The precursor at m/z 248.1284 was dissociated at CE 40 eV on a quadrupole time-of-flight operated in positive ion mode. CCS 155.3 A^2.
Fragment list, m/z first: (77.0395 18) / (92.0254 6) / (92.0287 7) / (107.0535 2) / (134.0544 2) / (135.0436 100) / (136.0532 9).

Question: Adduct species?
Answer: [M+H]+
Question: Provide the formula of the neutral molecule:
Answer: C14H17NO3
Question: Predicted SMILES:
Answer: Cc1ccccc1CCC(=O)NC1(C(=O)O)CC1
Question: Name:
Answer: 1-[3-(2-methylphenyl)propanamido]cyclopropane-1-carboxylic acid
